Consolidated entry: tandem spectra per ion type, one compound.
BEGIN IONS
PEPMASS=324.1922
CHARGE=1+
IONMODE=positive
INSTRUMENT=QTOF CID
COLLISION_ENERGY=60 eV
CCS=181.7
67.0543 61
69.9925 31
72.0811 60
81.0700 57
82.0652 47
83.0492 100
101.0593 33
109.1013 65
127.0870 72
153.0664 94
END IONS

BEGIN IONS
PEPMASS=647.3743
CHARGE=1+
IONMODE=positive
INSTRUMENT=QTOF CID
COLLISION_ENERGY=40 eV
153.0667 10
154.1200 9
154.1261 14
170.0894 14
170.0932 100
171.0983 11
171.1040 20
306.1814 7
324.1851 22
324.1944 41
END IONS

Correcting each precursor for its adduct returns 323.1849 from 324.1922 as [M+H]+, 323.1835 from 647.3743 as [2M+H]+.
Molecular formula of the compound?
C16H25N3O4
Interpreted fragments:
from the [2M+H]+ precursor, 306.1814 C16H24N3O3+; 170.0932 C7H12N3O2+; 153.0667 C7H9N2O2+
In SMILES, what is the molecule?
CC(C)c1cc(NC(=O)NC(C)C2CC(C(=O)O)C2(C)C)no1
